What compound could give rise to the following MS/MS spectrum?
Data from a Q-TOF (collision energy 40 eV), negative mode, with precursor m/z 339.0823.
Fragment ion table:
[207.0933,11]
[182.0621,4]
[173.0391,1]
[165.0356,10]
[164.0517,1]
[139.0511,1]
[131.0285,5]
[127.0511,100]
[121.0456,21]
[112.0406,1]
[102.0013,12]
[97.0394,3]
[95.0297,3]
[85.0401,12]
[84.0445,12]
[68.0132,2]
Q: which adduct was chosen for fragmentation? [M-H]-. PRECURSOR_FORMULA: C15H16FN2O4S-. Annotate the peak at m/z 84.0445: C4H6NO-. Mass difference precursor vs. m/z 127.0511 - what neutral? C10H9FO2S. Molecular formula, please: C15H17FN2O4S. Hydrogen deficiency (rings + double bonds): 8. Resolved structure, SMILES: CC(=O)N1CSCC1C(=O)NC(CC(=O)O)c1ccc(F)cc1.
